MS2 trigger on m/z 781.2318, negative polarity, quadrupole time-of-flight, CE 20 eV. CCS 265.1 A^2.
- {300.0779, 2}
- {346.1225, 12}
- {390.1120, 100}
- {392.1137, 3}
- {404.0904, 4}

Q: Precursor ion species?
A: [2M-H]-
Q: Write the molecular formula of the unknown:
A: C18H21N3O5S
Q: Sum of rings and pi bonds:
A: 10
Q: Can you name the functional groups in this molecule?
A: carboxylic acid; sulfonamide; benzene ring; pyrazole
Q: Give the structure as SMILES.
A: CCOc1ccc(S(=O)(=O)N2CC=C(c3ccnn3C)CC2)cc1C(=O)O
